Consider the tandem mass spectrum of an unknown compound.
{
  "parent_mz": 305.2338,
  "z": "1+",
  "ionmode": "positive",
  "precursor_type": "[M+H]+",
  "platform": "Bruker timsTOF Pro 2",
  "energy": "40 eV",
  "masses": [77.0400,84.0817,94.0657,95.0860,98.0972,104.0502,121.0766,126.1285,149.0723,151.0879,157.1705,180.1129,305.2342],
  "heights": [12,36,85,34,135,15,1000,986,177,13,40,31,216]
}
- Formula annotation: C17H28N4O
- Identify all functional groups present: amide; tertiary amine; piperidine; pyrazole
- SMILES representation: C(CC1CCCCN1C)N(C)C(=O)C1CCc2[nH]ncc2C1
